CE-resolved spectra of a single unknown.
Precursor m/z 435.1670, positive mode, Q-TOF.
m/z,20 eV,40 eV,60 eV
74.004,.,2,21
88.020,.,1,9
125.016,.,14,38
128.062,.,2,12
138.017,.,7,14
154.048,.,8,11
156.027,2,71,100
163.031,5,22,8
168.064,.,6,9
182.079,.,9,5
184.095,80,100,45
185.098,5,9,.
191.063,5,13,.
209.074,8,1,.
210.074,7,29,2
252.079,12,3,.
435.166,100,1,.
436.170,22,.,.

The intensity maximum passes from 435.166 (C20H27ClF3N2O3+) at low energy to 156.027 (C4H5F3NO2+) at high energy.
1. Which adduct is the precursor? [M+H]+
2. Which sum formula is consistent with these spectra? C20H26ClF3N2O3
3. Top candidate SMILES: CC1(C)CN(C(=O)NCC2(c3cccc(Cl)c3)CCOCC2)CC(C(F)(F)F)O1
4. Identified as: N-{[4-(3-chlorophenyl)oxan-4-yl]methyl}-2,2-dimethyl-6-(trifluoromethyl)morpholine-4-carboxamide
